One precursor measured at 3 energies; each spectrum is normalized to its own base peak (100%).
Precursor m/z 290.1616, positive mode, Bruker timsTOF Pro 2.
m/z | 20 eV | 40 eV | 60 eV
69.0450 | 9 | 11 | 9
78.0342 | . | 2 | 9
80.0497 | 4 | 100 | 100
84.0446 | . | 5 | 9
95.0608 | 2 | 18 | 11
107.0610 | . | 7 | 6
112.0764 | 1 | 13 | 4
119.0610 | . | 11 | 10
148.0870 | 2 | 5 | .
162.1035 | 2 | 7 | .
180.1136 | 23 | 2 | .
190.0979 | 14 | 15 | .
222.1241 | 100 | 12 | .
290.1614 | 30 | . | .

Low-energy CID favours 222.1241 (C11H16N3O2+), whereas high-energy CID favours 80.0497 (C5H6N+).
Adduct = [M+H]+
Formula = C14H19N5O2
Smiles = COC1CC(c2ncc[nH]2)N(Cc2nc(C3CC3)no2)C1
